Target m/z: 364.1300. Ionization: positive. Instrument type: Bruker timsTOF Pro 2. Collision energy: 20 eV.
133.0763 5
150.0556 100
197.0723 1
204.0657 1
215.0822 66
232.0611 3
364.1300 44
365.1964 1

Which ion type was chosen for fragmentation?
[M+H]+
Possible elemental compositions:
C20H17N3O4 (+2.3 ppm), C17H18F5NO2 (-8.4 ppm), C12H24F3N3O2S2 (-9.6 ppm); 95 CHNOPSFCl formulas within 10 ppm
Which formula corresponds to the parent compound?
C20H17N3O4
Fragmentation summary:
232.0611 C12H10NO4+; 215.0822 C12H11N2O2+; 150.0556 C8H8NO2+; 133.0763 C8H9N2+
Report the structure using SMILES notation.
O=C(Nc1cccc2[nH]ccc12)C1CC(=O)N(c2ccc3c(c2)OCO3)C1
